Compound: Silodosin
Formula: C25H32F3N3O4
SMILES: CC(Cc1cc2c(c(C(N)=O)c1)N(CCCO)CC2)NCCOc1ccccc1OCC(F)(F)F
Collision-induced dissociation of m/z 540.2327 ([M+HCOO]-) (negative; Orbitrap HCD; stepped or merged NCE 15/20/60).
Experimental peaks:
peak_mz: [494.2243, 434.2051, 44.9978]
intensity: [100, 62, 77]
